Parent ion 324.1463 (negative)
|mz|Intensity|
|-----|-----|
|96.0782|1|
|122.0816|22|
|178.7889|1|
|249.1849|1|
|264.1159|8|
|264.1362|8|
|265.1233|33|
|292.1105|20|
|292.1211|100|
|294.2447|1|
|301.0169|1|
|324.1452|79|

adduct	[M-H]-
formula	C17H19N5O2
fragments	292.1211 C16H14N5O-
neutral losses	CH4O (methanol) to 292.1211
smiles	COC1CN(C(=O)c2cccc3cc[nH]c23)CC1c1cn(C)nn1
instrument	Bruker timsTOF Pro 2
collision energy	20 eV
ccs	195.6
